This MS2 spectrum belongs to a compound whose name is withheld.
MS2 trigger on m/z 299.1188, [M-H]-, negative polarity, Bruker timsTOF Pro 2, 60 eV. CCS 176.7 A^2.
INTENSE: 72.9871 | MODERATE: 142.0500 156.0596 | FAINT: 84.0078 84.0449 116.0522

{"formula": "C12H20N4O3S", "smiles": "CC(C)(C)c1nnc(NC(=O)NC2(CO)CCOC2)s1"}
